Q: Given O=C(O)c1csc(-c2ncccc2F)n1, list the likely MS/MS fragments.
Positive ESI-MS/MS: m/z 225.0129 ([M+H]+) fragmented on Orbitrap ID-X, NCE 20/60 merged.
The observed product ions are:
56.9793 41.8
108.0243 2.2
114.0349 10.1
135.0353 2.4
139.9965 11.9
151.9965 4.7
153.0458 3.1
159.0012 2.0 C8H3N2S+
170.0071 4.4
179.0075 14.1 C8H4FN2S+
225.0127 100.0 C9H6FN2O2S+
